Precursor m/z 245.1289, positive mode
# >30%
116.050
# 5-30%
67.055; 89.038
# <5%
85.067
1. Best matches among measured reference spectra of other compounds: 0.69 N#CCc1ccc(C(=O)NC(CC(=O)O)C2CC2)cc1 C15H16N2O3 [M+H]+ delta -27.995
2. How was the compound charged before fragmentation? [M+H]+
3. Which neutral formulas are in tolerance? C14H16N2O2 (+1.8 ppm), C9H19F3N2S (-2.0 ppm), C12H21O3P (-4.9 ppm); 12 CHNOPSFCl formulas within 10 ppm
4. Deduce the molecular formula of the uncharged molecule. C14H16N2O2
5. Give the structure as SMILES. C1(C(=O)NCc2ccc(C#N)cc2)CCOCC1
6. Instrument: Bruker timsTOF Pro 2
7. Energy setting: 40 eV
8. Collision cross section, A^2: 162.9
